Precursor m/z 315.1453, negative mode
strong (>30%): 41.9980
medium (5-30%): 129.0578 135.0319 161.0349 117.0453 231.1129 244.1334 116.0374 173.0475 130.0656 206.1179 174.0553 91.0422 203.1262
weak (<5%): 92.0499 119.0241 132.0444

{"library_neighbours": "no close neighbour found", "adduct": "[M-H]-", "formula": "C16H20N4O3", "fragments": "206.1179 C12H16NO2-; 174.0553 C10H8NO2-; 130.0656 C9H8N-; 129.0578 C9H7N-; 41.9980 CNO-", "groups": "ester, aniline nitrogen, benzene ring", "smiles": "CCCCCOC(=O)c1ccc(Nc2nc(=O)[nH]nc2C)cc1", "instrument": "Orbitrap ID-X", "collision_energy": "60% (normalized)"}
